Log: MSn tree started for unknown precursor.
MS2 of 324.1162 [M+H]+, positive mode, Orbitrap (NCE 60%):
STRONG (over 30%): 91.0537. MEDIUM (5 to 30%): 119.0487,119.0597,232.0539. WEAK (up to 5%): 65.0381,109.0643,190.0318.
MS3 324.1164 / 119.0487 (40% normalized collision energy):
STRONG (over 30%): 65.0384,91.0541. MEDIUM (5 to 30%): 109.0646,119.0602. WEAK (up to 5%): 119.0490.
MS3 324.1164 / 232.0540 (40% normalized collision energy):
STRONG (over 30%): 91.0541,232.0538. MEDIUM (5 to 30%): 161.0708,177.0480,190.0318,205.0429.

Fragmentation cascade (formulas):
C18H18N3OS+, minus C10H11N3S gives C8H7O+
C18H18N3OS+, minus C7H8 gives C11H10N3OS+
FORMULA: C18H17N3OS
SMILES: Cc1ccc(C(=O)c2sc(NCc3ccccc3)nc2N)cc1
